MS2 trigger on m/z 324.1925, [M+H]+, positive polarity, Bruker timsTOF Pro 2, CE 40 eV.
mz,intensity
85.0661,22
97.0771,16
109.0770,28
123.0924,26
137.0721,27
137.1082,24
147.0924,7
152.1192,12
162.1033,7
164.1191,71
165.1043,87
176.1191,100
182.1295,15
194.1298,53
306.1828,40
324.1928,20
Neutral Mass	323.1845
Candidate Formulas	C16H25N3O4 (+2.2 ppm), C14H30NO5P (-2.9 ppm), C15H30ClNO4 (-3.4 ppm), C14H22FN7O (-5.5 ppm); 23 CHNOPSFCl formulas within 10 ppm
Formula	C16H25N3O4
Smiles	O(CC(=O)NC1CCOC1c1nccn1CC)CC1CCCO1
